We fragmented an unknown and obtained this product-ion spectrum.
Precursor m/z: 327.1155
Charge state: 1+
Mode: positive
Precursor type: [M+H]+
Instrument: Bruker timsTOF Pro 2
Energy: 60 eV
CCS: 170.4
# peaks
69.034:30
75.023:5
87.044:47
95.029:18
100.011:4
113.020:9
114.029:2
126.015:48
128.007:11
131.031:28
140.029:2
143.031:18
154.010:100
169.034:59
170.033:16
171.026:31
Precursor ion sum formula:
C15H17F2N2O4+
Base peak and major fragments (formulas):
143.031 C7H5F2O+, 131.031 C6H5F2O+, 95.029 C6H4F+, 87.044 C4H7O2+, 69.034 C4H5O+
Which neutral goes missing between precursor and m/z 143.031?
C8H12N2O3
Top-ranked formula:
C15H16F2N2O4
Anyone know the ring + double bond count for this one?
8
Which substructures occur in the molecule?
methoxy; benzene ring; aryl fluoride
What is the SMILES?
CCOC1(c2nnc(-c3c(F)ccc(OC)c3F)o2)CCOC1
